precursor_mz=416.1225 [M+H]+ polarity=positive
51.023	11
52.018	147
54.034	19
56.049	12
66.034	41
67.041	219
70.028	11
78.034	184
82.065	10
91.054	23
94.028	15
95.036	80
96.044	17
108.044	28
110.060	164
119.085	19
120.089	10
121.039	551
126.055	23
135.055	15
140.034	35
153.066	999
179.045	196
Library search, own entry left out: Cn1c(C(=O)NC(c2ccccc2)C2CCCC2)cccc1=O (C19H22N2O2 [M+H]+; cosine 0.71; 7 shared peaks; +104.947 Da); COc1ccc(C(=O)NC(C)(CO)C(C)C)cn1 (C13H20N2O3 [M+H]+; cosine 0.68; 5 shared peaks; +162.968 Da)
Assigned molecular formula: C21H16F3N3O3
Annotate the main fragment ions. 153.066 C7H9N2O2+, 121.039 C6H5N2O+, 67.041 C4H5N+
SMILES: COc1ccncc1C(=O)NC(=O)Nc1ccc(-c2ccccc2)c(C(F)(F)F)c1
Compound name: S1P1 Agonist III
MS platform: Orbitrap ID-X, MSn scans merged into one pseudo-MS2
Energy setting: stepped or merged NCE 20/30/40/60
